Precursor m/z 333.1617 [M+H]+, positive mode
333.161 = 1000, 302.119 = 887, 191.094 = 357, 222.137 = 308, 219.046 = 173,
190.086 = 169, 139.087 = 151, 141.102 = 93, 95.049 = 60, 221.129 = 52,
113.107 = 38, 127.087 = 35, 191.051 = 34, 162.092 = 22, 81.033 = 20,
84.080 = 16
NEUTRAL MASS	332.1536
CANDIDATE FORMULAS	C18H21FN2O3 (+2.4 ppm), C10H25FN4O5S (+4.4 ppm), C14H27ClF2O4 (-6.5 ppm); 54 CHNOPSFCl formulas within 10 ppm
FORMULA	C18H21FN2O3
PRECURSOR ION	C18H22FN2O3+
SMILES	CNC1CCCN(C(=O)c2ccc(COc3ccc(F)cc3)o2)C1
INSTRUMENT	Bruker timsTOF Pro 2
COLLISION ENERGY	20 eV
CCS	178.4
